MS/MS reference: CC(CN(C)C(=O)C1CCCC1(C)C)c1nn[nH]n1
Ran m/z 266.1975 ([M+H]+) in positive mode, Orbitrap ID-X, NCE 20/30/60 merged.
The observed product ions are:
peak_mz	rel_int
142.1085	100
97.1009	84
55.0540	77
44.0494	19
125.0958	14
266.1979	7
69.0696	5
114.1023	2
